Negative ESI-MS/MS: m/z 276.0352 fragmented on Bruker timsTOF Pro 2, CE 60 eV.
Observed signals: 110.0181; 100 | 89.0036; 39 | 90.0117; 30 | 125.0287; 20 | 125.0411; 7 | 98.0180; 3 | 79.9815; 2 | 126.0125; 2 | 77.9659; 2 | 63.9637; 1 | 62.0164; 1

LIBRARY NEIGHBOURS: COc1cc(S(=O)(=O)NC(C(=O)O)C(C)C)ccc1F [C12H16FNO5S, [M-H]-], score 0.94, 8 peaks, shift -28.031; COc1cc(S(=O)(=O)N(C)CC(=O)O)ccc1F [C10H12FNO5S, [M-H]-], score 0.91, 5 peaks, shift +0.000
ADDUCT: [M-H]-
CANDIDATE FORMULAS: C10H12FNO5S (+1.6 ppm), C11H14ClFNO2P (-3.6 ppm), C12H14Cl2FNO (-4.2 ppm), C10H7N5O5 (-8.1 ppm), C8H12ClN5O2S (+8.9 ppm); 40 CHNOPSFCl formulas within 10 ppm
FORMULA: C10H12FNO5S
SMILES: COc1cc(S(=O)(=O)NC(C)C(=O)O)ccc1F
NAME: (2R)-2-(4-fluoro-3-methoxybenzenesulfonamido)propanoic acid
